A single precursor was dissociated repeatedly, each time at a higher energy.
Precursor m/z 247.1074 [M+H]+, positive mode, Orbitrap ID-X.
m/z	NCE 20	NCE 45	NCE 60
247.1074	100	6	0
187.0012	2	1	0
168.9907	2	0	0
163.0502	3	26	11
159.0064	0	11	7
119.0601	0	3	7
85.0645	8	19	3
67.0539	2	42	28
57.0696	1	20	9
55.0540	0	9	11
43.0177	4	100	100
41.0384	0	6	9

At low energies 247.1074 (C13H15N2O3+) dominates the spectrum; 43.0177 (C2H3O+) does so at high energies.
{"fragments": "163.0502 C8H7N2O2+; 85.0645 C5H9O+; 67.0539 C5H7+; 57.0696 C4H9+; 55.0540 C4H7+; 43.0177 C2H3O+", "formula": "C13H14N2O3", "smiles": "O=C(O)c1ccc2c(c1)ncn2CC1CCCO1"}
